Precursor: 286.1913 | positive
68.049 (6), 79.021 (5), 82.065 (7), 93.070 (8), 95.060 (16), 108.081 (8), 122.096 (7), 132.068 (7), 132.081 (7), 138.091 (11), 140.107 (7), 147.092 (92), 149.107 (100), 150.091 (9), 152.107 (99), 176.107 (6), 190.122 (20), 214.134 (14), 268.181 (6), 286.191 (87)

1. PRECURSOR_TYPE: [M+H-H2O]+
2. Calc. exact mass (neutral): 303.1947
3. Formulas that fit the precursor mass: C17H25N3O2 (-0.3 ppm), C10H25N9S (-2.6 ppm), C14H26FN3O3 (-4.1 ppm); 6 CHNOPSFCl formulas within 5 ppm
4. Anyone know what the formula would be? C17H25N3O2
5. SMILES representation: Cn1nccc1C1OCCC1CN1CC2CC3CC2C1C3O
6. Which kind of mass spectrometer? Orbitrap ID-X
7. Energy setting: NCE 45
